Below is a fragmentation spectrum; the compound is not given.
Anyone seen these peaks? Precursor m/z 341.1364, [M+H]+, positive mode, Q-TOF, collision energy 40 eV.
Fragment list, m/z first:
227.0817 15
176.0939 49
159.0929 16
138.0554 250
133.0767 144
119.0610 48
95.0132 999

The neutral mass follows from [M+H]+ as 341.1364 - 1.0073 = 340.1291 Da.
Entry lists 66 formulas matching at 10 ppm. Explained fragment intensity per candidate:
C11H19F3N6OS -0.6 ppm, 100%
C16H16N6O3 +2.2 ppm, 100%
C13H20ClF3N4O +4.0 ppm, 100%
C11H17ClN10O +4.7 ppm, 100%
C10H17N10O2P +5.2 ppm, 100%
Equal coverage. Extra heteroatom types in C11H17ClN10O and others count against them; C16H16N6O3 stands (+2.2 ppm, RDBE 12).
How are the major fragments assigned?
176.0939 C8H10N5+, loss of C8H7NO3
138.0554 C7H8NO2+, loss of C9H9N5O
133.0767 C8H9N2+, loss of C8H8N4O3
95.0132 C5H3O2+, loss of C11H14N6O
Spectrum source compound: c1(C(=O)NC(C)C(=O)Nc2cccc(-c3nnnn3C)c2)ccco1, C16H16N6O3.
